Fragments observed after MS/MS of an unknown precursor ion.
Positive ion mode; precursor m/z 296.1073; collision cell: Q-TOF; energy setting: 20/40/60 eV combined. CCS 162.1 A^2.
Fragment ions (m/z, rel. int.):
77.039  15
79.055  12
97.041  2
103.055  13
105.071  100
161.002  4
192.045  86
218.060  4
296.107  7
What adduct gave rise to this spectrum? [M+H]+
Dominant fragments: 218.060 C7H12N3O3S+, 105.071 C8H9+, 103.055 C8H7+, 79.055 C6H7+, 77.039 C6H5+
Which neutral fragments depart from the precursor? C6H6 (benzene) to 218.060
Notable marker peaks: 77.039 = phenyl
State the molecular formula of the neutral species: C13H17N3O3S
Hydrogen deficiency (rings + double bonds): 7
Present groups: aniline nitrogen; sulfonamide; benzene ring
Best-matching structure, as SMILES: Cc1onc(N)c1S(=O)(=O)N(C)C(C)c1ccccc1
Name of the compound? 3-amino-N,5-dimethyl-N-(1-phenylethyl)-1,2-oxazole-4-sulfonamide
